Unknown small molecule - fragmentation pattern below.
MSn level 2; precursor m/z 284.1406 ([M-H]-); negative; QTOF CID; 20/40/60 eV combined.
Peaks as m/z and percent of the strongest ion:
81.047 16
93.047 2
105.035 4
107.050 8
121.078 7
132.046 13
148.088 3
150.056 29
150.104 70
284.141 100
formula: C16H19N3O2
groups: amide, phenol, benzene ring, piperidine, pyrazole
smiles: Cc1ccc(C(=O)N2CCCC(c3ccn[nH]3)C2)c(O)c1
name: 5-methyl-2-[3-(1H-pyrazol-5-yl)piperidine-1-carbonyl]phenol
